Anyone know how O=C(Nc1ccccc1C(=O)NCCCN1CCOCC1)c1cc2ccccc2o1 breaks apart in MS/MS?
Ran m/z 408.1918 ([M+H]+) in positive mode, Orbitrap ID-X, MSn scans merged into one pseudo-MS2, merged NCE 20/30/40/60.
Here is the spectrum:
ABUNDANT [over 30%] at m/z 90.0338 [C6H4N+], 146.0235 [C8H4NO2+], 264.0654 [C16H10NO3+], 128.1069 [C7H14NO+], 100.0756 [C5H10NO+], 145.0283 [C9H5O2+].
LESS ABUNDANT [5 to 30%] at m/z 321.1232 [C19H17N2O3+], 63.0229, 408.1912 [C23H26N3O4+], 236.0706 [C15H10NO2+], 145.1333 [C7H17N2O+], 64.0181 [C4H2N+].
